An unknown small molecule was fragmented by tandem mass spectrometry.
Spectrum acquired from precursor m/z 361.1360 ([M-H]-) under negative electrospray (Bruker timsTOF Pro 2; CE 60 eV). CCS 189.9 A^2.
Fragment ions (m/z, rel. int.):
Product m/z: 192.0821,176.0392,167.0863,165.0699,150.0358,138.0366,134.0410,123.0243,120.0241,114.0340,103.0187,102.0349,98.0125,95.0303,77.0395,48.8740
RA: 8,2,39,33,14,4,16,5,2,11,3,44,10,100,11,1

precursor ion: C22H18FN2O2-
fragments: 167.0863 C13H11-; 102.0349 C7H4N-; 95.0303 C6H4F-
formula: C22H19FN2O2
rdbe: 14
smiles: c1cc(C(=O)NCC(=O)NC(c2ccccc2)c2ccccc2)ccc1F
